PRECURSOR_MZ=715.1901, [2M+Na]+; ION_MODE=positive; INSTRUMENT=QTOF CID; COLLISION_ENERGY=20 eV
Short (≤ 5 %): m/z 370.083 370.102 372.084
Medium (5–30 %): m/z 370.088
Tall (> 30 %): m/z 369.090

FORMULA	C14H19FN2O5S
